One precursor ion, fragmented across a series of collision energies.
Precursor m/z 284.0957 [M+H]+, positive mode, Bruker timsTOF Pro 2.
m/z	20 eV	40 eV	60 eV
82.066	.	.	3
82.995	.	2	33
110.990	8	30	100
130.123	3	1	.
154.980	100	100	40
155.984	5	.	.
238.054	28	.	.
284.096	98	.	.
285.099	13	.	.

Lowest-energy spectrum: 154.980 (C6H3O3S+) on top. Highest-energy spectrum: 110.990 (C5H3OS+) on top.
1. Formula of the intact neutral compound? C13H17NO4S
2. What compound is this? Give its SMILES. CCOCC1CCN(C(=O)c2ccc(C(=O)O)s2)C1
